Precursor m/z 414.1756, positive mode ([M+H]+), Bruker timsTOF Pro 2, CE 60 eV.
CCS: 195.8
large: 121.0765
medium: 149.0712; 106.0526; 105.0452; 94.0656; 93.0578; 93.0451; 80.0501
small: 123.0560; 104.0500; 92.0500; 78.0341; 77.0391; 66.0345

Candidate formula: C18H22F3N5O3. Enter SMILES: COC1(c2nc(CC(F)(F)F)no2)CCN(C(=O)c2cnn(C)c2C2CC2)CC1.
